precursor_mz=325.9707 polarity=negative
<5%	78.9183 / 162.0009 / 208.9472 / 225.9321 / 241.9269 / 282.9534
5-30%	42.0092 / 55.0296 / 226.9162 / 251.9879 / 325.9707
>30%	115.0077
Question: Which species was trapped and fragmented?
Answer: [M-H]-
Question: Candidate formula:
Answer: C10H10BrN5OS
Question: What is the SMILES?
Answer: Cn1nnnc1SCC(=O)Nc1cccc(Br)c1
Question: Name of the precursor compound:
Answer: N-(3-bromophenyl)-2-[(1-methyl-1H-tetraazol-5-yl)sulfanyl]acetamide
Question: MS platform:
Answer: Orbitrap ID-X
Question: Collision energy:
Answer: NCE 20
